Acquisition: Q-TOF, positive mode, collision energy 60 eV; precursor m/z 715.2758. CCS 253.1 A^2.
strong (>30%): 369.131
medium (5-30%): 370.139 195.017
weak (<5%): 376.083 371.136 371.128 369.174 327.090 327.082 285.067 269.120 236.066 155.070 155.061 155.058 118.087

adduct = [2M+Na]+
neutral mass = 346.1430
formula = C20H18N4O2
rdbe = 14
groups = amide; nitrile; benzene ring
smiles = CC(C)c1noc(-c2ccccc2C(=O)Nc2ccc(CC#N)cc2)n1
name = N-[4-(cyanomethyl)phenyl]-2-[3-(propan-2-yl)-1,2,4-oxadiazol-5-yl]benzamide
